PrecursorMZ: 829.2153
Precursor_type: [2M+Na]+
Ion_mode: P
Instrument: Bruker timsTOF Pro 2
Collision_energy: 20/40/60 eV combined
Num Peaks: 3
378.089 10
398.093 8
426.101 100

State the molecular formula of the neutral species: C16H12F3N9O
